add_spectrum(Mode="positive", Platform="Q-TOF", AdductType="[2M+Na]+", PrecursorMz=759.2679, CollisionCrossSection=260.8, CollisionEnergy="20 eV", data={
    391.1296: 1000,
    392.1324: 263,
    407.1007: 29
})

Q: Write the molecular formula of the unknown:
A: C18H17FN6O2
